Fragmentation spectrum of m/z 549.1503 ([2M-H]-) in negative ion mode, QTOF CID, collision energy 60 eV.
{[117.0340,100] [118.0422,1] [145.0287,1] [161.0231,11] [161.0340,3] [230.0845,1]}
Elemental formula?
C14H13NO5
Product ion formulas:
117.0340 C8H5O-
Any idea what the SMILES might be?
O=C(O)C1COCCN1C(=O)c1cc2ccccc2o1
Compound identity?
4-(1-benzofuran-2-carbonyl)morpholine-3-carboxylic acid
